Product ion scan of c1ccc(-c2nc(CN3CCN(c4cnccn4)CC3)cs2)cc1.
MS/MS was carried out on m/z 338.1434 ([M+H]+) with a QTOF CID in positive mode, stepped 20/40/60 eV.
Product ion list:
dominant (over 30%): 174.0381 [C10H8NS+] 338.1446 [C18H20N5S+]
intermediate (5 to 30%): 104.0502 70.9961 122.0722 [C6H8N3+]
minor (up to 5%): 163.0989 [C8H11N4+] 295.1026 [C16H15N4S+] 147.0271
